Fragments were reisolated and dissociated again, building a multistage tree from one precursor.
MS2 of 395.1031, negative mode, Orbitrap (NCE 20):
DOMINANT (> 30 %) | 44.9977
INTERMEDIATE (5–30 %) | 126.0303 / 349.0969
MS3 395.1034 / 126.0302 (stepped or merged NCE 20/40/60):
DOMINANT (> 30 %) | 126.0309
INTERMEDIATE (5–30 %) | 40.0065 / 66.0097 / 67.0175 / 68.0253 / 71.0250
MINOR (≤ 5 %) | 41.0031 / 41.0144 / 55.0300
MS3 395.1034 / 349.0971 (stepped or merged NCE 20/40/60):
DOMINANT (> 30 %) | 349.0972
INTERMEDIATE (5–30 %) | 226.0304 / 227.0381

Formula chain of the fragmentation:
C16H19N4O6S-, minus CH2O2 gives C15H17N4O4S-
- How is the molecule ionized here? [M+HCOO]-
- So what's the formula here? C15H18N4O4S
- Suggested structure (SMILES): CCOC(=O)c1cc(S(=O)(=O)N2CCn3cnnc3C2)ccc1C
